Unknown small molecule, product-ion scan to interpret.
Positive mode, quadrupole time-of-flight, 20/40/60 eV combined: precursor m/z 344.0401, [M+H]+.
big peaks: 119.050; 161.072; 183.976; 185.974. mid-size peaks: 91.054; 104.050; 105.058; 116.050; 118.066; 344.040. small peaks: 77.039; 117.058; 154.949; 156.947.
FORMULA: C16H14BrN3O
SMILES: Cc1ccccc1-c1nnc(CNc2ccc(Br)cc2)o1
NAME: 4-bromo-N-{[5-(2-methylphenyl)-1,3,4-oxadiazol-2-yl]methyl}aniline
